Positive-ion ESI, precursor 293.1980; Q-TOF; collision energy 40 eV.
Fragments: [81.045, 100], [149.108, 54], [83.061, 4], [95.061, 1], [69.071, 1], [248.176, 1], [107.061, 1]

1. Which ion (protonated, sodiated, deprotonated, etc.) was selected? [M+H]+
2. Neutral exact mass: 292.1899
3. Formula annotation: C15H24N4O2
4. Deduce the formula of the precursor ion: C15H25N4O2+
5. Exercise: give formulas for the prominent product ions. 149.108 C9H13N2+; 83.061 C4H7N2+; 81.045 C4H5N2+
6. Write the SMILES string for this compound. COC1CC(C(N)=O)N(Cc2ccn(C3CCCC3)n2)C1
